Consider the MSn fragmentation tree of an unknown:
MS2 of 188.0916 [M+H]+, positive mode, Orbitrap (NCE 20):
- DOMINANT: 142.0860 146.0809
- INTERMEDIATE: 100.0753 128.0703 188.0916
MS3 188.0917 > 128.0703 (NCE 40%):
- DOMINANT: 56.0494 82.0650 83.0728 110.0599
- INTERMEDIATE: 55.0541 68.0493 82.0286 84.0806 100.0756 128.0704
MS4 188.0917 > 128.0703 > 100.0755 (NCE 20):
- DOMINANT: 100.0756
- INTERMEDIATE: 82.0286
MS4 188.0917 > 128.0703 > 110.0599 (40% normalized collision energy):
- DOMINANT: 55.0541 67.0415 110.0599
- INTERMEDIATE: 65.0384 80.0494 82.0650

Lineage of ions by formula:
C8H14NO4+ -(C2H4O2)-> C6H10NO2+ -(CO)-> C5H10NO+
C8H14NO4+ -(C2H4O2)-> C6H10NO2+ -(H2O)-> C6H8NO+
FORMULA: C8H13NO4
SMILES: O=C(O)C1(O)CCCN(C(C)=O)C1
